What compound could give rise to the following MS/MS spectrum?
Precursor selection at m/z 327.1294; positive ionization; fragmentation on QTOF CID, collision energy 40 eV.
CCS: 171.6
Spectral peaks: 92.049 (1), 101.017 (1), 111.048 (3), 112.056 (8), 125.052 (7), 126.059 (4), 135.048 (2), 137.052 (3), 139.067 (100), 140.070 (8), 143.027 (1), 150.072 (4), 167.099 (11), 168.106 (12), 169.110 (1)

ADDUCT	[M+H]+
FRAGMENTS	167.099 C9H12FN2+; 150.072 C9H9FN+; 139.067 C7H8FN2+; 125.052 C6H6FN2+; 112.056 C6H7FN+
FORMULA	C14H19FN4O2S
GROUPS	aniline nitrogen, sulfonamide, benzene ring, imidazole, aryl fluoride
SMILES	CCCNc1cccc(F)c1NS(=O)(=O)c1cn(C)c(C)n1
